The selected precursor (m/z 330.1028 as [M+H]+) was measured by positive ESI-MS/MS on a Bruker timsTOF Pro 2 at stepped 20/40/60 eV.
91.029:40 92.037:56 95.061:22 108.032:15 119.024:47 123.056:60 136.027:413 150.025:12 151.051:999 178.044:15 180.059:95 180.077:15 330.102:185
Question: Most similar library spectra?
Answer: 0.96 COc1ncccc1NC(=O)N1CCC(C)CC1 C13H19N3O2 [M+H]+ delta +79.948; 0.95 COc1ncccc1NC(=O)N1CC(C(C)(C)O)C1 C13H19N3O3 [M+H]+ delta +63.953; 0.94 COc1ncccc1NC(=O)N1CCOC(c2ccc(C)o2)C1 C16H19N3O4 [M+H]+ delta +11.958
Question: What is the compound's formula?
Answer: C15H15N5O2S
Question: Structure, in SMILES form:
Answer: COc1ncccc1NC(=O)Nc1sc2c(c1C#N)CCNC2
